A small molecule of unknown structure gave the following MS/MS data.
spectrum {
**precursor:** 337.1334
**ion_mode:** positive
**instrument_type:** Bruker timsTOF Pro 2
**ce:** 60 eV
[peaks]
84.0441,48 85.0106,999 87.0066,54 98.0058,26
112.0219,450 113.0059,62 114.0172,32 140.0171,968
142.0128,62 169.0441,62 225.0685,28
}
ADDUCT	[M+H]+
FORMULA	C15H20N4O3S
GROUPS	amide, morpholine, thiazole
NAME	4-(4-ethyl-1,3-thiazole-5-carbonyl)-2-[5-(propan-2-yl)-1,3,4-oxadiazol-2-yl]morpholine
SMILES	CCc1ncsc1C(=O)N1CCOC(c2nnc(C(C)C)o2)C1
